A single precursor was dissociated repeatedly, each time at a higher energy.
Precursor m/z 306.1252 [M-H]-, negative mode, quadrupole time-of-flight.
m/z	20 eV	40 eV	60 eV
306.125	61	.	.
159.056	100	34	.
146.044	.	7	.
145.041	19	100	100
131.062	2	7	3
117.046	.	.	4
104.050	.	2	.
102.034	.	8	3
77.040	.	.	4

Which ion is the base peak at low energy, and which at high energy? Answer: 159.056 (C9H7N2O-) and 145.041 (C8H5N2O-), respectively.
{"fragments": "159.056 C9H7N2O-, 145.041 C8H5N2O-", "formula": "C18H17N3O2", "smiles": "Cc1cccc(C)c1NC(=O)Cn1cnc2ccccc2c1=O", "name": "N-(2,6-dimethylphenyl)-2-(4-oxo-3,4-dihydroquinazolin-3-yl)acetamide"}
